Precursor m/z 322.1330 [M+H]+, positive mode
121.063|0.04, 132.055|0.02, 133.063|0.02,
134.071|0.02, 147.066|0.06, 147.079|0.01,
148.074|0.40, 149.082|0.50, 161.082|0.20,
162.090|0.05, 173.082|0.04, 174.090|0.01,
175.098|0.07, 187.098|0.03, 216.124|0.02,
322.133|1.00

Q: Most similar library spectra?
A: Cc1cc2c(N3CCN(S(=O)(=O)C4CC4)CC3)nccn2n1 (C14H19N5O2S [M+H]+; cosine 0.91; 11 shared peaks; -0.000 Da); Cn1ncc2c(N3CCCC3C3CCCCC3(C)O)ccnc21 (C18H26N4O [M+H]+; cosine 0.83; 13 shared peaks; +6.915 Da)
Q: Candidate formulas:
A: C14H19N5O2S (-0.7 ppm), C8H18F3N5O5 (-0.9 ppm), C12H21FN3O4P (+1.1 ppm), C11H23ClF3N3S (+1.2 ppm), C9H22F3N5S2 (-3.6 ppm); 22 CHNOPSFCl formulas within 5 ppm
Q: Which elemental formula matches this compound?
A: C14H19N5O2S
Q: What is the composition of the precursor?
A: C14H20N5O2S+
Q: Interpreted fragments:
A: 175.098 C9H11N4+; 161.082 C8H9N4+; 149.082 C7H9N4+; 148.074 C7H8N4+; 147.066 C7H7N4+
Q: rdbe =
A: 8
Q: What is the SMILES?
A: Cn1ccc2c(N3CCN(S(=O)(=O)C4CC4)CC3)ncnc21
Q: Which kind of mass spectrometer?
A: Orbitrap ID-X
Q: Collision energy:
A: NCE 20/45/60 merged
